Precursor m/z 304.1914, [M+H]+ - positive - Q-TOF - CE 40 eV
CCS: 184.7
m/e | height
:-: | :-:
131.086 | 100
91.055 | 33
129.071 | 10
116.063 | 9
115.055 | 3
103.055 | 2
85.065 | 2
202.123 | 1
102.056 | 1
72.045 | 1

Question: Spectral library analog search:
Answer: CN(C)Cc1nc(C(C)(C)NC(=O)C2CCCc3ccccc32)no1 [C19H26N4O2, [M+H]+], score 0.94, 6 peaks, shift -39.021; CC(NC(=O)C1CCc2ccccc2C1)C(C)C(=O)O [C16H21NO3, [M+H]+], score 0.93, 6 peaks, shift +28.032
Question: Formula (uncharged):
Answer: C18H25NO3
Question: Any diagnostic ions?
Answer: 91.055 = benzyl/tropylium
Question: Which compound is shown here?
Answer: 3-(oxan-4-yloxy)-N-(3-phenylcyclobutyl)propanamide
Question: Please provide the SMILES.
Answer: O=C(CCOC1CCOCC1)NC1CC(c2ccccc2)C1
